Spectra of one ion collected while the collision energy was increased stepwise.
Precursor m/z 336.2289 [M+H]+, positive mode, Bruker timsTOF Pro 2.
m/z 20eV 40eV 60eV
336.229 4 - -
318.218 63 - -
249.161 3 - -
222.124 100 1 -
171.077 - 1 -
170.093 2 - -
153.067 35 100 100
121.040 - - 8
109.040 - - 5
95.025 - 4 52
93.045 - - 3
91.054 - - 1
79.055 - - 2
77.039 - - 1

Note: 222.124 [C11H16N3O2+] is the top peak at low CE, replaced by 153.067 [C7H9N2O2+] once the energy is high.
Determine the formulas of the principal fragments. 318.218 C18H28N3O2+, 222.124 C11H16N3O2+, 153.067 C7H9N2O2+, 95.025 C4H3N2O+
Empirical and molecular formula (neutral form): C18H29N3O3
Q: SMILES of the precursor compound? COCCn1ccc(C(=O)N2CCCC2C2CCCCC2(C)O)n1
